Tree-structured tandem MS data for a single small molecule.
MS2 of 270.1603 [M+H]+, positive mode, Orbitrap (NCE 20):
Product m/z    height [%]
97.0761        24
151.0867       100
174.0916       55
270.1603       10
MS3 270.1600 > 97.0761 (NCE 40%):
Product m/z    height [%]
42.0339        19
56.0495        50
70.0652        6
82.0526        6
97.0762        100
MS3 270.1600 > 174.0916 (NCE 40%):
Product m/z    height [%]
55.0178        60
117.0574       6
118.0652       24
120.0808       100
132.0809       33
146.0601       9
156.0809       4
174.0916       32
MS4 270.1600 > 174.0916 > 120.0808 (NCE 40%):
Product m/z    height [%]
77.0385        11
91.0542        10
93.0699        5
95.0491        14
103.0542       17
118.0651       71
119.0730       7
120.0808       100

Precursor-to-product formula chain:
C16H20N3O+ -(C11H11NO)-> C5H9N2+
C16H20N3O+ -(C5H8N2)-> C11H12NO+ -(C3H2O)-> C8H10N+
Q: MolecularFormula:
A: C16H19N3O
Q: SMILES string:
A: Cc1cc(C)n(CCC(=O)N2CCc3ccccc32)n1
